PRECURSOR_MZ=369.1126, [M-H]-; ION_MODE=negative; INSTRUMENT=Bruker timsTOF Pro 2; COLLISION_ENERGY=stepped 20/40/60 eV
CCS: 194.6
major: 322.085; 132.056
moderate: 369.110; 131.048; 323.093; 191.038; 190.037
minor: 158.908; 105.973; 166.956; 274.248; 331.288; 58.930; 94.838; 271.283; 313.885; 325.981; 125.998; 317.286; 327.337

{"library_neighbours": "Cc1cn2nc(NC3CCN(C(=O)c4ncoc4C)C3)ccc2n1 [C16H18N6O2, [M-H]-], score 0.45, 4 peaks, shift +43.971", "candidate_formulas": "C19H19ClN4O2 (+0.6 ppm), C16H20ClFN4O3 (-2.5 ppm), C12H24ClFN6S2 (+6.0 ppm); 118 CHNOPSFCl formulas within 10 ppm", "formula": "C19H19ClN4O2", "rdbe": "12", "smiles": "Cc1onc(-c2ccccc2Cl)c1C(=O)N1CCC(c2ncc[nH]2)CC1"}
